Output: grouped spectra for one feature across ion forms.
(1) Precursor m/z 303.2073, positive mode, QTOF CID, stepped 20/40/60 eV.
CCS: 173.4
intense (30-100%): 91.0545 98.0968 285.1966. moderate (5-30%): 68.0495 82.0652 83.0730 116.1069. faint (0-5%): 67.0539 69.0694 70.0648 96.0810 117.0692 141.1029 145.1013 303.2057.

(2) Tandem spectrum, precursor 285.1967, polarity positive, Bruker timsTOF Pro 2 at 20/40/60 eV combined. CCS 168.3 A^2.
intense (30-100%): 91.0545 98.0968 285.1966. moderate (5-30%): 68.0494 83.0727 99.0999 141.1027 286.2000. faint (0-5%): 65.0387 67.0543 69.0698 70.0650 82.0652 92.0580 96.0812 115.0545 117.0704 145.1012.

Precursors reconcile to 302.2000 from 303.2073 as [M+H]+; 302.2000 from 285.1967 as [M+H-H2O]+.
Q: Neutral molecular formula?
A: C18H26N2O2
Q: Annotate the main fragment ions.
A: from the [M+H-H2O]+ precursor, 141.1027 C7H13N2O+, 98.0968 C6H12N+, 91.0545 C7H7+, 83.0727 C5H9N+, 68.0494 C4H6N+
Q: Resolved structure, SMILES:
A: CN(CC(O)C1CC1)C(=O)NCC1(c2ccccc2)CCC1
